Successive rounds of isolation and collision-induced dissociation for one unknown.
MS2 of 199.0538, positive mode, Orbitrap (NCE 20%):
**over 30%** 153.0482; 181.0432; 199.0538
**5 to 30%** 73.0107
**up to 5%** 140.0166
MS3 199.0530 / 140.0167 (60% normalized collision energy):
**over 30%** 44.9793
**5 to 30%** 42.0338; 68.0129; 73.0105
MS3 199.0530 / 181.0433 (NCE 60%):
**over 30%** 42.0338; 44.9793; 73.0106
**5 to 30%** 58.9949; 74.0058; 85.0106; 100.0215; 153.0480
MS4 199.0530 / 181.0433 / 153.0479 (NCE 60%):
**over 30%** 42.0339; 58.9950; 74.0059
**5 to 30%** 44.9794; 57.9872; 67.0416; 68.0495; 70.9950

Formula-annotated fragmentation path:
C8H11N2O2S+, minus C2H5NO gives C6H6NOS+
C8H11N2O2S+, minus H2O gives C8H9N2OS+, minus CO gives C7H9N2S+
adduct: [M+H]+
formula: C8H10N2O2S
name: 5-(cyclopropylamino)-3-methyl-1,2-thiazole-4-carboxylic acid
smiles: Cc1nsc(NC2CC2)c1C(=O)O
